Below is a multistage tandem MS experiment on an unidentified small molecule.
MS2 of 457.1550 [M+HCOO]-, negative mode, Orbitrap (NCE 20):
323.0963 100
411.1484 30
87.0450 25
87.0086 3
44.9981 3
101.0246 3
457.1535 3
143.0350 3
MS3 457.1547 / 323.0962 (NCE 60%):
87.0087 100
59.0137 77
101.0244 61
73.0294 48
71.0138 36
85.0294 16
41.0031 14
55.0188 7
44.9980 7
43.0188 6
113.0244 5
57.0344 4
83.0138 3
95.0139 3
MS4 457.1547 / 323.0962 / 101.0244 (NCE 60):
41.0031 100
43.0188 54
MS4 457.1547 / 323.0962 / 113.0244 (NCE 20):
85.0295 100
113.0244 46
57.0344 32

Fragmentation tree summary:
C17H29O14-, minus C5H10O4 gives C12H19O10-, minus C8H14O7 gives C4H5O3-
C17H29O14-, minus C5H10O4 gives C12H19O10-, minus C7H14O7 gives C5H5O3-
FORMULA	C16H28O12
CLASS	Organooxygen compounds / Carbohydrates and carbohydrate conjugates
SMILES	CC(C)C(=O)OCC1OC(OC2OC(CO)C(O)C(O)C2O)C(O)C(O)C1O
